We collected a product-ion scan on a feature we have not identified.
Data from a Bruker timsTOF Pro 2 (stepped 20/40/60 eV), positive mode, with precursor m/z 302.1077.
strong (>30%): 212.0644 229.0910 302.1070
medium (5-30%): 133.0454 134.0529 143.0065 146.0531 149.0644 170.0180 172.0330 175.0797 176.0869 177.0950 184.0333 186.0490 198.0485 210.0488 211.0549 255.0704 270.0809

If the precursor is [M+H]+, then M = 302.1077 - 1.0073 = 301.1004 Da.
38 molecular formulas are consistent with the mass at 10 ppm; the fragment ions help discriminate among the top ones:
C8H14F3N5O4 +2.1 ppm, 93%
C13H17ClFN3O2 +3.6 ppm, 93%
C12H17FN3O3P +4.2 ppm, 93%
C8H14F3N5O4 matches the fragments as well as C13H17ClFN3O2; still, the formula is C13H17ClFN3O2 (+3.6 ppm, RDBE 6).
Fragment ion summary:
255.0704 C12H13ClFN2O+, loss of CH5NO
229.0910 C11H15ClFN2+, loss of C2H3NO2
212.0644 C11H12ClFN+, loss of C2H6N2O2
210.0488 C11H10ClFN+, loss of C2H8N2O2
143.0065 C7H5ClF+, loss of C6H13N3O2
134.0529 C9H7F+, loss of C4H11ClN3O2
133.0454 C9H6F+, loss of C4H12ClN3O2
Likely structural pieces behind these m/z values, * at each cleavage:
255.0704 *C(=O)NC1CCN(C)C1c1ccc(Cl)c(F)c1
229.0910 *NC1CCN(C)C1c1ccc(Cl)c(F)c1
212.0644 *C1CCN(C)C1c1ccc(Cl)c(F)c1
210.0488 *C1CCN(C)C1c1ccc(Cl)c(F)c1
Annotation: CONC(=O)NC1CCN(C)C1c1ccc(Cl)c(F)c1, C13H17ClFN3O2
